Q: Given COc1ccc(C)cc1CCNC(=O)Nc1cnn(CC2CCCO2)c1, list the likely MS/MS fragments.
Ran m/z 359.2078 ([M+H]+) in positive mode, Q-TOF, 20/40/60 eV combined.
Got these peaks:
strong (>30%): 149.097 168.114 359.208
medium (5-30%): 91.055 117.070 119.086 134.073 166.123 194.093
weak (<5%): 77.039 85.066 93.070 103.055 104.062 115.055
Collision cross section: 191.4
